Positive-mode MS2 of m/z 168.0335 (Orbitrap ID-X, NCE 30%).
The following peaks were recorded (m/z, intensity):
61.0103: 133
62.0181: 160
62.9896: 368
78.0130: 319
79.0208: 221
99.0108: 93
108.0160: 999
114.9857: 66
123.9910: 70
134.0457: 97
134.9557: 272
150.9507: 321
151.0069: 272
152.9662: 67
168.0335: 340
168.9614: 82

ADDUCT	[M+H]+
FORMULA	C5H5N5S
